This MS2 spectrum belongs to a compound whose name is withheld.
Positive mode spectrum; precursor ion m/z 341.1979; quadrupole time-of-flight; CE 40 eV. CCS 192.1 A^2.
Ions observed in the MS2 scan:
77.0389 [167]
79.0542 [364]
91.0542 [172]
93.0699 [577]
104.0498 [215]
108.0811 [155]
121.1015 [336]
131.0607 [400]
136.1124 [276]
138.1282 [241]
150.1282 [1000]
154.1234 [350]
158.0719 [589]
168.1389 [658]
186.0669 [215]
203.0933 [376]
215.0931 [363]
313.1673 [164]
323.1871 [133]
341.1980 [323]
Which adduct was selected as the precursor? [M+H]+. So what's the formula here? C19H24N4O2. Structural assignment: O=C(Cn1cnc(-c2ccccc2)n1)N1CCC(O)(C2CCC2)CC1.
